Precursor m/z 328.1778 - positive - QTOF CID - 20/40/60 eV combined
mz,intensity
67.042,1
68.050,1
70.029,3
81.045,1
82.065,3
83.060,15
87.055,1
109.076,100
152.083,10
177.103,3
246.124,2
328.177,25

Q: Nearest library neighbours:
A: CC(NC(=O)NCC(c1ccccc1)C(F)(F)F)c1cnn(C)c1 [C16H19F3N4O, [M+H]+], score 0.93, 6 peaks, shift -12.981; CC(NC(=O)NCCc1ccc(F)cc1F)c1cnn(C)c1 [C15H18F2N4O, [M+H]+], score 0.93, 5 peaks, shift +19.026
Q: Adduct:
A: [M+H]+
Q: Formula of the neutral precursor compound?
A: C17H21N5O2
Q: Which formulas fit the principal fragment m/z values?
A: 177.103 C10H13N2O+; 152.083 C7H10N3O+; 109.076 C6H9N2+; 83.060 C4H7N2+
Q: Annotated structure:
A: CC(NC(=O)NCCOc1ccc(CC#N)cc1)c1cnn(C)c1
